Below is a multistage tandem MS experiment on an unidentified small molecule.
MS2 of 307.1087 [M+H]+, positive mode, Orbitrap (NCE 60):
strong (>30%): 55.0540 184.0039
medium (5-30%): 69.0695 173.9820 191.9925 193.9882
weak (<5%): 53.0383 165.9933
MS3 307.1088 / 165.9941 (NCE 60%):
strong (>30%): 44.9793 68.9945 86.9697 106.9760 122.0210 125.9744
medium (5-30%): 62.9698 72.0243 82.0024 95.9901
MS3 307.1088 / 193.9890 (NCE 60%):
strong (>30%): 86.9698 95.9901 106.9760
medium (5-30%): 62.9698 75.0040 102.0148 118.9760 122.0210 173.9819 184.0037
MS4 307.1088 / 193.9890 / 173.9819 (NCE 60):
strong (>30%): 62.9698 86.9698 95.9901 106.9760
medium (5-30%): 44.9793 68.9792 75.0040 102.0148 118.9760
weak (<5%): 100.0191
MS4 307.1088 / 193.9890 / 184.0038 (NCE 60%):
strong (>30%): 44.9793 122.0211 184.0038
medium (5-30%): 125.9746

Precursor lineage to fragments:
C13H18F3N2OS+, minus C8H15NO gives C5H3F3NS+
C13H18F3N2OS+, minus C7H15N gives C6H3F3NOS+, minus FH gives C6H2F2NOS+
Q: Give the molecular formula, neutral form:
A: C13H17F3N2OS
Q: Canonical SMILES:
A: CCC1(CNC(=O)Cc2nc(C(F)(F)F)cs2)CCC1
